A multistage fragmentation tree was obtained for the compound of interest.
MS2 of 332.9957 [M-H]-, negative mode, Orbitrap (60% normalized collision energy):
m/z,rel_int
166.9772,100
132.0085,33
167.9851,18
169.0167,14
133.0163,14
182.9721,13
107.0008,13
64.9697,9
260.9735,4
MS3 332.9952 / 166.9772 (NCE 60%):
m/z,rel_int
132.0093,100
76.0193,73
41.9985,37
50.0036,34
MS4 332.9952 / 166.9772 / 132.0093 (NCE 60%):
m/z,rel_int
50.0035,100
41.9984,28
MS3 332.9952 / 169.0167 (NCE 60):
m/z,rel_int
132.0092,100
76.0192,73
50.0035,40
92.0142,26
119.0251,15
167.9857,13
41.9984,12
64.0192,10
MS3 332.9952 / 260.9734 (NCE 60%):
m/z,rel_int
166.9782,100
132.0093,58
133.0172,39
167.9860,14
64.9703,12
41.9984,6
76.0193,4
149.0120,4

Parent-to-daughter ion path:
C11H10ClN2O6S-, minus C3H4O2 gives C8H6ClN2O4S-
Neutral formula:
C11H11ClN2O6S
Annotated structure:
CN(CCC(=O)O)S(=O)(=O)c1cc2oc(=O)[nH]c2cc1Cl
